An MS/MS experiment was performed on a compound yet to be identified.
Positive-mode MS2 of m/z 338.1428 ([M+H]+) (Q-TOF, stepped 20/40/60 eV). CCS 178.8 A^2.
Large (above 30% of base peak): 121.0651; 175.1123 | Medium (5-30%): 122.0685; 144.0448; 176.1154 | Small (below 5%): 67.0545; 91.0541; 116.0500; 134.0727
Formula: C17H23NO4S
Groups: amide; sulfone; methoxy; benzene ring
Smiles: COc1ccc(C2(C(=O)NC3CCS(=O)(=O)C3)CCCC2)cc1
Name: N-(1,1-dioxo-1lambda6-thiolan-3-yl)-1-(4-methoxyphenyl)cyclopentane-1-carboxamide
